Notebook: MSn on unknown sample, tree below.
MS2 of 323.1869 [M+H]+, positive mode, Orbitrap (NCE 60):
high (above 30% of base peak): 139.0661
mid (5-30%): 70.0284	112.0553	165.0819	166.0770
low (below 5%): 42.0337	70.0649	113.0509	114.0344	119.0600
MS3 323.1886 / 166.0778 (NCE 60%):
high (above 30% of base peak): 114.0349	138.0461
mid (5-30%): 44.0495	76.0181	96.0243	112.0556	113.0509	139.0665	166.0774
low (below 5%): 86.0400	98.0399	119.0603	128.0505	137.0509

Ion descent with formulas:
C16H24FN4O2+, minus C8H15NO2 gives C8H9FN3+
{"formula": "C16H23FN4O2", "smiles": "CC1(CNC(=O)N2CCN(c3ncccc3F)CC2)CCOC1"}
